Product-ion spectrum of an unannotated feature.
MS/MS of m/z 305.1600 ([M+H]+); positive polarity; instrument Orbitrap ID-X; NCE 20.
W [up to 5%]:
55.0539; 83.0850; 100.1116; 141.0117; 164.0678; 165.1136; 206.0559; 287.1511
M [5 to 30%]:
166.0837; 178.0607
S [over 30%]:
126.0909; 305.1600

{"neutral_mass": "304.1535", "fragments": "178.0607 C8H8N3O2+, 126.0909 C7H12NO+, 100.1116 C6H14N+", "formula": "C15H20N4O3", "groups": "amide, piperidine, pyrimidine", "smiles": "CC1CCN(C(=O)C(=O)N2CCc3c(nc[nH]c3=O)C2)CC1"}
